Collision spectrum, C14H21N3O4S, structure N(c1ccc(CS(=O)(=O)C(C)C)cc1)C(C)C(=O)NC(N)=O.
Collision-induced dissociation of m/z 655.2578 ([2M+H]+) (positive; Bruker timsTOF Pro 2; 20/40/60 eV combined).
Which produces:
#peak_mz;RelativeIntensity;assignment
121.0644;4;
132.0813;6;C9H10N+
177.1028;28;C10H13N2O+
203.0817;38;C11H11N2O2+
220.1078;100;C11H14N3O2+
240.1057;4;C12H18NO2S+
328.1323;30;C14H22N3O4S+
Collision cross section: 239.0
